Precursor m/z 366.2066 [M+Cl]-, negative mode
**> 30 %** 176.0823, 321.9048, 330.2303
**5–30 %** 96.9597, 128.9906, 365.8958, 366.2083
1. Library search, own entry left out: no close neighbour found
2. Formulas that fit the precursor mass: C18H29N5O (0.0 ppm), C15H30FN5O2 (-3.5 ppm), C13H29F4N5 (+3.9 ppm), C17H33NO5 (+4.0 ppm); 5 CHNOPSFCl formulas within 5 ppm
3. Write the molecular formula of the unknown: C18H29N5O
4. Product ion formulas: 330.2303 C18H28N5O-, 176.0823 C9H10N3O-
5. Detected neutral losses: ClH (hydrogen chloride) to 330.2303
6. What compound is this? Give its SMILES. CC(C)(C)c1ncc(NC(=O)N2CCCC(N3CCCC3)C2)cn1
7. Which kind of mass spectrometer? Orbitrap ID-X
8. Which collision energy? NCE 15/20/60 merged
